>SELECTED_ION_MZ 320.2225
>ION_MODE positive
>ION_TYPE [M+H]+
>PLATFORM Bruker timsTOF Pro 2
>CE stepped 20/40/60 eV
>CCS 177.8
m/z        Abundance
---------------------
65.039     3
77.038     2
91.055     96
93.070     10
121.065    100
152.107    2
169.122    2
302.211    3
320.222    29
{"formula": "C19H29NO3", "name": "N-[(2-methoxyphenyl)methyl]-N-methyl-2-[2-(propan-2-yl)oxan-4-yl]acetamide", "smiles": "COc1ccccc1CN(C)C(=O)CC1CCOC(C(C)C)C1"}
